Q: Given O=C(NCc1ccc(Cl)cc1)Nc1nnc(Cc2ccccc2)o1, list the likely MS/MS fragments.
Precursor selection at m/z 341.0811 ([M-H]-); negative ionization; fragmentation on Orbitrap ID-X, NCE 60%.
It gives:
41.0143 1.000 / 119.0501 0.359 / 41.9982 0.275 / 174.0675 0.196 / 40.0065 0.192
